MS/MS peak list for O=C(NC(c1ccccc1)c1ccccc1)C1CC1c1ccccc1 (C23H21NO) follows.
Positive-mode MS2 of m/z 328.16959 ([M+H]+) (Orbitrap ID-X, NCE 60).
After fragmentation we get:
98.09622 27
152.06180 260
165.06973 287 C13H9+
166.07759 98 C13H10+
167.08535 999 C13H11+
